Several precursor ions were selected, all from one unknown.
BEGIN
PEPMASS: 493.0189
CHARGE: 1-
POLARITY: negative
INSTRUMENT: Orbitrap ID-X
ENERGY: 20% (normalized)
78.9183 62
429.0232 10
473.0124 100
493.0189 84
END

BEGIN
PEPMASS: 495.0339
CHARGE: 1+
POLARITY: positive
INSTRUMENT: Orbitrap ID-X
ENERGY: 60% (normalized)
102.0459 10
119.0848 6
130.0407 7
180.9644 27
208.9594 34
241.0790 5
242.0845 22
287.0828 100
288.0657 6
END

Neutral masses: 494.0262 from 493.0189 as [M-H]-, 494.0266 from 495.0339 as [M+H]+.
Formula	C24H16BrFN2O4
Fragments	from the [M-H]- precursor, 473.0124 C24H14BrN2O4-, 429.0232 C23H14BrN2O2-, 78.9183 Br-
Smiles	c1cc(NC(=O)C=Cc2ccc(Br)cc2)c(F)cc1-c1nc2cc(CC(=O)O)ccc2o1
